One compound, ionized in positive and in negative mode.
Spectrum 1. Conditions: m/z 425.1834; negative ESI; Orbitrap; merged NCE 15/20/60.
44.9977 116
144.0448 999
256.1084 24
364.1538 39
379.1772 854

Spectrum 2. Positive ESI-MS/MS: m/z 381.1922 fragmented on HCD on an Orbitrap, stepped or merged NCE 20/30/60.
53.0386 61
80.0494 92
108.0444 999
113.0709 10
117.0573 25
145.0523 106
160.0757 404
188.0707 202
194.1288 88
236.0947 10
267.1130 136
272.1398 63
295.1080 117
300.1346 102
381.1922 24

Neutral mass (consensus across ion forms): 380.1852 from 425.1834 as [M+HCOO]-, 380.1849 from 381.1922 as [M+H]+
Q: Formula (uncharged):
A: C21H24N4O3
Q: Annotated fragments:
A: from the [M+H]+ precursor, 300.1346 C16H18N3O3+, 188.0707 C11H10NO2+, 160.0757 C10H10NO+, 145.0523 C9H7NO+, 108.0444 C6H6NO+
Q: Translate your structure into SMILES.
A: COc1ccc2[nH]cc(CC(=O)N3CCN(C(=O)c4cccn4C)CC3)c2c1
